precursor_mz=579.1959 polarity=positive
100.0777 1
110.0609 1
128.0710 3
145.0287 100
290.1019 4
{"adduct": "[2M+H]+", "neutral_mass": "289.0950", "formula": "C15H15NO5", "fragments": "290.1019 C15H16NO5+; 145.0287 C9H5O2+; 128.0710 C6H10NO2+", "groups": "carboxylic acid; amide; alcohol; benzene ring; piperidine; furan", "smiles": "O=C(c1coc2ccccc12)N1CCC(O)(C(=O)O)CC1", "instrument": "Bruker timsTOF Pro 2", "collision_energy": "60 eV", "ccs": "234.5"}
